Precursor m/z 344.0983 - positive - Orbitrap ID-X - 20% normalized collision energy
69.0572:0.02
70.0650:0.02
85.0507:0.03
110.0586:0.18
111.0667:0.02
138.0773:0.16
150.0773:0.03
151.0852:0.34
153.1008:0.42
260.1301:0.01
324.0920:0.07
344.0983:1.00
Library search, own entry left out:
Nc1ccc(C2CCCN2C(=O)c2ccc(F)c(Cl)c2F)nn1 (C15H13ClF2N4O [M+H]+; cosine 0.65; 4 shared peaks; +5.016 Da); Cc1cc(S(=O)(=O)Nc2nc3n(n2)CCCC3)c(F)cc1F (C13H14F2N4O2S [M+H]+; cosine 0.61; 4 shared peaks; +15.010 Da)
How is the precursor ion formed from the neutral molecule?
[M+H]+
Which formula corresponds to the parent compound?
C13H15F2N5O2S
Which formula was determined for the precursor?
C13H16F2N5O2S+
From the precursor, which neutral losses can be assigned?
FH (hydrogen fluoride) to 324.0920
Degree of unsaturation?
8
SMILES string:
O=S(=O)(c1cccc(C(F)F)c1)N1CCN(c2ncn[nH]2)CC1
